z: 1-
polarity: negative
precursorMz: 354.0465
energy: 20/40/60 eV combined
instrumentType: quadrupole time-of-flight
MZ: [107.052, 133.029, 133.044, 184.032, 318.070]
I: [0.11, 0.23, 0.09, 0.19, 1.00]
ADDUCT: [M+Cl]-
FORMULA: C17H15ClFNO2
NEUTRAL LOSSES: ClH (hydrogen chloride) to 318.070
SMILES: O=C(Cc1ccccc1O)NC1CC1c1ccc(Cl)c(F)c1
